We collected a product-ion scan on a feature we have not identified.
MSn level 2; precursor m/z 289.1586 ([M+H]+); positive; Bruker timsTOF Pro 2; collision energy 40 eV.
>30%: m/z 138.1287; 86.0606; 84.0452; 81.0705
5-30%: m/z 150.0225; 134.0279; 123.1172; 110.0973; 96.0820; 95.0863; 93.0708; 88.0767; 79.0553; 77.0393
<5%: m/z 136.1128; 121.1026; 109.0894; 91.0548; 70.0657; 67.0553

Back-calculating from [M+H]+, 289.1586 - 1.0073 yields a neutral mass of 288.1513 Da.
Accurate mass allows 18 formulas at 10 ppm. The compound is C13H24N2O3S (+1.9 ppm, 3 rings plus double bonds).
Observed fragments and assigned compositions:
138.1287 C9H16N+, loss of C4H9NO3S
110.0973 C7H12N+, loss of C6H13NO3S
96.0820 C6H10N+, loss of C7H15NO3S
95.0863 C7H11+, loss of C6H14N2O3S
88.0767 C4H10NO+, loss of C9H15NO2S
86.0606 C4H8NO+, loss of C9H17NO2S
84.0452 C4H6NO+, loss of C9H19NO2S
81.0705 C6H9+, loss of C7H16N2O3S
79.0553 C6H7+, loss of C7H18N2O3S
This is 4-[(2-cyclopentylpyrrolidin-1-yl)sulfonyl]morpholine (C13H24N2O3S): O=S(=O)(N1CCOCC1)N1CCCC1C1CCCC1
